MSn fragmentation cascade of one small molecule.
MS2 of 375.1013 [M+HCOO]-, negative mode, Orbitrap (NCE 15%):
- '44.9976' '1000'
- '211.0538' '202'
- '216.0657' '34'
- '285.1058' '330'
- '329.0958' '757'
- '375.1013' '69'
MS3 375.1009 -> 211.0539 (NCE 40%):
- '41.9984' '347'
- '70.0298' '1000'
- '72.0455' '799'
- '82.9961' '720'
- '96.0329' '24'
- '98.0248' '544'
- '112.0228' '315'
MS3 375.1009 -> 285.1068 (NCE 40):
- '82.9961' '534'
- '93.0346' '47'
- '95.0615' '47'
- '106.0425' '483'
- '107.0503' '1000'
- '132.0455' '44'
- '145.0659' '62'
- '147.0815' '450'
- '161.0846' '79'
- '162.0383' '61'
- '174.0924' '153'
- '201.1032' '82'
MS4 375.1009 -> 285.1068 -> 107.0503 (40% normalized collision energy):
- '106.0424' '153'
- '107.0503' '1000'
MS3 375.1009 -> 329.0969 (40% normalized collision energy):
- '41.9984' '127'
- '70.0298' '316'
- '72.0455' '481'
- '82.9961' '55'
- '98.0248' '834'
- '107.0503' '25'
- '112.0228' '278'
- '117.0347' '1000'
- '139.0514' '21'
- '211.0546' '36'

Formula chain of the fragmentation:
C18H19N2O5S- -(C9H8O3)-> C9H11N2O2S-
C18H19N2O5S- -(C2H2O4)-> C16H17N2OS-
C18H19N2O5S- -(CH2O2)-> C17H17N2O3S-
FORMULA	C17H18N2O3S
SMILES	CC(O)(CNC(=O)NCc1cccs1)c1cc2ccccc2o1
